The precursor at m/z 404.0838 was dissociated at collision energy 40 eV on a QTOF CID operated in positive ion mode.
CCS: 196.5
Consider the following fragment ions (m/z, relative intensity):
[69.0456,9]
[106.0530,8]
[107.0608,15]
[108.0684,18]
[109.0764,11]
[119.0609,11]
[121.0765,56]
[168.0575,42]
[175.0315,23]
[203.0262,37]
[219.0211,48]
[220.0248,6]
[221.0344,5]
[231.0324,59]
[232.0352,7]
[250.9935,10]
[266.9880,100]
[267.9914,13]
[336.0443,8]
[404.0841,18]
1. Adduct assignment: [M+H]+
2. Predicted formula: C19H18ClN3O3S
3. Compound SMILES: n1cc[nH]c1C1CCCN1S(=O)(=O)c1ccc(Oc2ccccc2Cl)cc1
